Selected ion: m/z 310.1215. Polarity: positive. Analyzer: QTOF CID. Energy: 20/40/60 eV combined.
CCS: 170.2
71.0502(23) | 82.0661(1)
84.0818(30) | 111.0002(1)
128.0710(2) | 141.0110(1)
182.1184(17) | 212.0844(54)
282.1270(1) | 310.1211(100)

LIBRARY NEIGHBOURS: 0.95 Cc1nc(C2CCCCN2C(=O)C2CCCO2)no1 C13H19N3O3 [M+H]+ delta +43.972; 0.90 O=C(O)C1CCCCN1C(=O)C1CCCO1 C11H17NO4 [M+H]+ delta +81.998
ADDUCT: [M+H]+
CANDIDATE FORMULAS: C12H13F2N7O (-2.4 ppm), C16H20ClNO3 (+3.4 ppm), C10H15N9OS (+7.1 ppm); 39 CHNOPSFCl formulas within 10 ppm
FORMULA: C16H20ClNO3
FRAGMENTS: 212.0844 C11H15ClNO+, 182.1184 C10H16NO2+, 84.0818 C5H10N+, 71.0502 C4H7O+
SMILES: O=C(C1CCCO1)N1CCC(Oc2ccccc2Cl)CC1
NAME: 4-(2-chlorophenoxy)-1-(oxolane-2-carbonyl)piperidine
